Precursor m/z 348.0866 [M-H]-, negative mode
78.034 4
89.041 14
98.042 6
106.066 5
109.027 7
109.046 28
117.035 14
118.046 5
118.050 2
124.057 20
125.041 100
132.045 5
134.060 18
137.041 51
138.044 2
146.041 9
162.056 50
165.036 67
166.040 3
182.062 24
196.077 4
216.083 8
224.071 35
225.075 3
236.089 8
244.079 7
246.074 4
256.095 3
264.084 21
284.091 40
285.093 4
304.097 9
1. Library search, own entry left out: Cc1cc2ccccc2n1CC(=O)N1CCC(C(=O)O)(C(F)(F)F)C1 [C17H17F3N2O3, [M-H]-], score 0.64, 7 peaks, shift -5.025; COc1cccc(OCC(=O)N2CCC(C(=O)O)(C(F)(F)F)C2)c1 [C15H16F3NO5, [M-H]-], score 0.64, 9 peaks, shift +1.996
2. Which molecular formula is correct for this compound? C15H15F4NO4
3. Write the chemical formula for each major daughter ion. 165.036 C9H6FO2-; 162.056 C9H8NO2-; 137.041 C8H6FO-; 125.041 C7H6FO-; 109.046 C4H7F2O-
4. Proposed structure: Cc1ccc(F)c(OCC(=O)N2CCC(C(=O)O)(C(F)(F)F)C2)c1
5. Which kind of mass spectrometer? Bruker timsTOF Pro 2
6. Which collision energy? stepped 20/40/60 eV
7. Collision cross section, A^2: 169.0
